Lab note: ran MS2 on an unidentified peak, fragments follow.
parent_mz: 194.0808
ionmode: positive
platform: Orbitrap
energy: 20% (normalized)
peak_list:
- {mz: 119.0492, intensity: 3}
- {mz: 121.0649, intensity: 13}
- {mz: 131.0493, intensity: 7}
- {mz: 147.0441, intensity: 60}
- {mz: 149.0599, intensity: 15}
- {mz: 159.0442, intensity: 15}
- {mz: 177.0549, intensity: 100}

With [M+H]+ as the ion type, we get M = 194.0808 - 1.0073 = 193.0735.
Formula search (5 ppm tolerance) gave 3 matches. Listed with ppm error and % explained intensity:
C8H13F2NS -0.8 ppm, 47%
C10H11NO3 -1.9 ppm, 93%
C5H12ClN5O +2.5 ppm, 0%
In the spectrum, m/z 147.0441 is attributed to C9H7O2+ from C10H11NO3, which C8H13F2NS cannot reproduce.
C10H11NO3 (-1.9 ppm, RDBE 6) gives the best fit to the product ions.
Interpretation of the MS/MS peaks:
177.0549 C10H9O3+, loss of ammonia (H3N)
159.0442 C10H7O2+, loss of H5NO
149.0599 C9H9O2+, loss of CH3NO
147.0441 C9H7O2+, loss of CH5NO
131.0493 C9H7O+, loss of CH5NO2
121.0649 C8H9O+, loss of C2H3NO2
119.0492 C8H7O+, loss of glycine (C2H5NO2)
Rough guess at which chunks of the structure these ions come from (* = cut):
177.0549 *C1(C(=O)O)CCOc2ccccc21
159.0442 *C(=O)C1(*)CCOc2ccccc21
131.0493 *C1(*)CCOc2ccccc21
121.0649 *CCOc1ccccc1*
Formula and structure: C10H11NO3; NC1(C(=O)O)CCOc2ccccc21
Class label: Carboxylic acids and derivatives
